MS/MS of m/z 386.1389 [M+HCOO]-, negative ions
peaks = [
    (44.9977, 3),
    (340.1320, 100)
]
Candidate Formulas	C15H23N3O4S (-0.7 ppm), C9H24N7O3PS (+2.4 ppm), C10H18F3N7O3 (-4.8 ppm); 27 CHNOPSFCl formulas within 5 ppm
Formula	C15H23N3O4S
Name	Levosulpiride
Smiles	CCN1CCCC1CNC(=O)c1cc(S(N)(=O)=O)ccc1OC
Instrument	Orbitrap ID-X
Collision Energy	15% (normalized)
